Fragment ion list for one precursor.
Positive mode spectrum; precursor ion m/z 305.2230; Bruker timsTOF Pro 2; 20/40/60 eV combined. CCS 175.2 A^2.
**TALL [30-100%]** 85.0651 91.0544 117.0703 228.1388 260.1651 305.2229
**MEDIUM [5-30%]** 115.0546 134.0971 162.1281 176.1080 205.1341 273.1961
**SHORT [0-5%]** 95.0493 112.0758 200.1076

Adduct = [M+H]+
Formula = C18H28N2O2
Smiles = COC1(CC(=O)NC(Cc2ccccc2)CN(C)C)CCC1
